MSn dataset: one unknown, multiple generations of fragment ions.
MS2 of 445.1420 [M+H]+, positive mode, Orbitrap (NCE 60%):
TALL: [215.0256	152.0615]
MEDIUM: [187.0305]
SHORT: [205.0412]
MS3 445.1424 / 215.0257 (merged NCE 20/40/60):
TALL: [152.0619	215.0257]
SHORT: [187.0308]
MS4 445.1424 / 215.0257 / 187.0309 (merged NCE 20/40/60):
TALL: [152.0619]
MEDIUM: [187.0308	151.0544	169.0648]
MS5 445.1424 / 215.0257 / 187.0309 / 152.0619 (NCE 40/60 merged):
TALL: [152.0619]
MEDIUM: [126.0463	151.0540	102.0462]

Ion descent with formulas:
C25H22ClN4O2+, minus C12H14N4O gives C13H8ClO+, minus CO gives C12H8Cl+, minus Cl gives C12H8+
Q: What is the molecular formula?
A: C25H21ClN4O2
Q: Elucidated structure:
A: O=C(c1ccc(-c2cccc(Cl)c2)cc1)N1CC(n2cc(COc3ccccc3)nn2)C1
